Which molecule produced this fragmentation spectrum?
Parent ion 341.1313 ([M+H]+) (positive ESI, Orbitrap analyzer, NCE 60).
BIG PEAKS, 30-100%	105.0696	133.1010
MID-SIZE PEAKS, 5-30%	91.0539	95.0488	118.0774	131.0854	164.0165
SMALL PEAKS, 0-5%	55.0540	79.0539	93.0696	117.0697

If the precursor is [M+H]+, then M = 341.1313 - 1.0073 = 340.1240 Da.
Accurate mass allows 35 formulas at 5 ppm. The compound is C19H20N2O2S (-1.5 ppm, 11 rings plus double bonds).
Given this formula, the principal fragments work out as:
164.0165 C8H6NOS+, loss of C11H15NO
133.1010 C10H13+, loss of C9H8N2O2S
131.0854 C10H11+, loss of C9H10N2O2S
105.0696 C8H9+, loss of C11H12N2O2S
91.0539 C7H7+, loss of C12H14N2O2S; benzyl/tropylium
Observed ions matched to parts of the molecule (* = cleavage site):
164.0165 *CSc1nc2ccccc2o1
133.1010 *Cc1ccc(C(C)C)cc1
131.0854 *Cc1ccc(C(C)C)cc1
91.0539 *Cc1ccc(*)cc1
The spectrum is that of 2-(1,3-benzoxazol-2-ylsulfanyl)-N-(4-isopropylbenzyl)acetamide, C19H20N2O2S, SMILES CC(C)c1ccc(CNC(=O)CSc2nc3ccccc3o2)cc1.
